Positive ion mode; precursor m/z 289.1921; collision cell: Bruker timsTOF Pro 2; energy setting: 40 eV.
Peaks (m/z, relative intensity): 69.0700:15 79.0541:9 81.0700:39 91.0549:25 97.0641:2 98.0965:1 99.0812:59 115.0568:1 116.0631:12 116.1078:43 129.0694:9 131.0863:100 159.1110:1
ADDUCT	[M+H]+
FORMULA	C17H24N2O2
SMILES	C1OCCC1C(C)NC(=O)NC1(C)Cc2ccccc2C1
